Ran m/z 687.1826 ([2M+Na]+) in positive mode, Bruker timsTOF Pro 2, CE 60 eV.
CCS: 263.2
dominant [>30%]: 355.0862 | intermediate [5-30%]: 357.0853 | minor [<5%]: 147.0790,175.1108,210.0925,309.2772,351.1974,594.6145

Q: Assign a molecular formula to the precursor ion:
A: C28H42Cl2N4NaO6S2+
Q: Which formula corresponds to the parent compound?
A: C14H21ClN2O3S
Q: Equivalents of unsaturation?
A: 5
Q: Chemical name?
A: 1-(2-chloro-6-methylphenyl)-4-(2-methoxyethanesulfonyl)piperazine
Q: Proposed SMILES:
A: COCCS(=O)(=O)N1CCN(c2c(C)cccc2Cl)CC1
